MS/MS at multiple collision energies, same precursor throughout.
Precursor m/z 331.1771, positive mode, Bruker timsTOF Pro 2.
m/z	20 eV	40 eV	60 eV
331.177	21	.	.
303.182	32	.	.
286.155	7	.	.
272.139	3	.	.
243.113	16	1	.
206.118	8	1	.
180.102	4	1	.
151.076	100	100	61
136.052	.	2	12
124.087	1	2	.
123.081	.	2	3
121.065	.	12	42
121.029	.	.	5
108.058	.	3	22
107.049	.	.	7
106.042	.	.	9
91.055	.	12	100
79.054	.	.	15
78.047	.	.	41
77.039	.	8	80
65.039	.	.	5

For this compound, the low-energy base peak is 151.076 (C9H11O2+) and the high-energy base peak is 91.055 (C7H7+).
1. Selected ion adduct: [M+H]+
2. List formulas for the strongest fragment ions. 303.182 C16H23N4O2+; 151.076 C9H11O2+; 136.052 C6H6N3O+; 121.065 C8H9O+; 108.058 C5H6N3+; 91.055 C7H7+; 79.054 C6H7+; 78.047 C6H6+
3. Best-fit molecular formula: C17H22N4O3
4. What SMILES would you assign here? COc1cc(CN2CCN(c3cnn(C)c3)C(=O)C2)cc(OC)c1
